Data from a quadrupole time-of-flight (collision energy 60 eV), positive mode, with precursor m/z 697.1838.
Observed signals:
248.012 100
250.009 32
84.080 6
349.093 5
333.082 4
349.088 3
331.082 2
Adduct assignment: [2M+H]+. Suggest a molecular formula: C17H17ClN2O4. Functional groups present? amide; alcohol; benzene ring; piperidine; furan; aryl chloride. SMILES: O=C(Nc1cccc(C(=O)N2CCCC(O)C2)c1)c1ccc(Cl)o1.
